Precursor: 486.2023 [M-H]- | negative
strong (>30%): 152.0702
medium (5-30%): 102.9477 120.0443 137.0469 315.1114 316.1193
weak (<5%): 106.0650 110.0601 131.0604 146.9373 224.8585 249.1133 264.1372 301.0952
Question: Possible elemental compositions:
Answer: C21H31F6N3OS (+0.8 ppm), C27H32F2NO3P (+1.6 ppm), C20H39ClFN3O3S2 (-2.0 ppm), C28H29N3O5 (-2.3 ppm); 113 CHNOPSFCl formulas within 5 ppm
Question: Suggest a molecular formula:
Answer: C28H29N3O5
Question: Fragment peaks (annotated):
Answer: 152.0702 C8H10NO2-, 120.0443 C7H6NO-, 110.0601 C6H8NO-, 106.0650 C7H8N-
Question: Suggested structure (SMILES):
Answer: COC(=O)c1[nH]c(C)c(C(O)=C2C(=O)C(=O)N(Cc3cccnc3)C2c2ccc(C(C)C)cc2)c1C
Question: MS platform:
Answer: Orbitrap ID-X
Question: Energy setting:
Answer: NCE 60
